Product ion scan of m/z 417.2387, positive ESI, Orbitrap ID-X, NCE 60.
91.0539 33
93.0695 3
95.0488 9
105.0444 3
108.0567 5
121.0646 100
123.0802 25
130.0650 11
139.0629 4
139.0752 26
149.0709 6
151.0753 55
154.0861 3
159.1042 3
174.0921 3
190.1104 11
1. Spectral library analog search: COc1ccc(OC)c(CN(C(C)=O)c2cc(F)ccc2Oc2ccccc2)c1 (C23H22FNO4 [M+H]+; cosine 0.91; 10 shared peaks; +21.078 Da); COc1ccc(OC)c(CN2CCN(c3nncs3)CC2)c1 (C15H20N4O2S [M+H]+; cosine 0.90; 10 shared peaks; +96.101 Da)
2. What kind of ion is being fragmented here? [M+H]+
3. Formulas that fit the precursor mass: C22H38FO2PS (0.0 ppm), C29H30F2 (-0.3 ppm), C23H32N2O5 (+0.7 ppm), C24H33FN2OS (+4.0 ppm); 42 CHNOPSFCl formulas within 5 ppm
4. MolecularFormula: C23H32N2O5
5. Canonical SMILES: COc1ccc(OC)c(COCC(O)CN2CCN(c3ccccc3OC)CC2)c1
